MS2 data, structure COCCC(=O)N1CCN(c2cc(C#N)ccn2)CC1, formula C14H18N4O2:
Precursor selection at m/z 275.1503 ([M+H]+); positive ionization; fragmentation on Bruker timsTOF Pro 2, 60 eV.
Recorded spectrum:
103.0298 100
146.0718 54
119.0610 30
120.0569 20
76.0192 15
144.0560 12
156.0566 9
172.0875 8
105.0455 7
157.0635 6
92.0501 5
129.0452 5
121.0406 4
132.0562 3
93.0457 2
145.0533 2
